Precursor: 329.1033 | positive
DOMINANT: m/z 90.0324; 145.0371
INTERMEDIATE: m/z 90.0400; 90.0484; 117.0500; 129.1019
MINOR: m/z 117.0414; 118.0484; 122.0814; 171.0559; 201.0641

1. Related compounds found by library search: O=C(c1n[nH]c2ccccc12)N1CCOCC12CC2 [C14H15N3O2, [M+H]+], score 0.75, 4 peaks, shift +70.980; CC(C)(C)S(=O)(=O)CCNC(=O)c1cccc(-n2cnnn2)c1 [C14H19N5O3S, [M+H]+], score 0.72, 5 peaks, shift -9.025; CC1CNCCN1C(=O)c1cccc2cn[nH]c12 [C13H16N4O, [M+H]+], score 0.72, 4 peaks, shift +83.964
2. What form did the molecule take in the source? [M+Na]+
3. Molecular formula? C16H19ClN2O2
4. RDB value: 8
5. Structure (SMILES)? OCCCN(Cc1ncc(-c2ccc(Cl)cc2)o1)C1CC1
6. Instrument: Bruker timsTOF Pro 2
7. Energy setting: 60 eV
8. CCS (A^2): 181.6
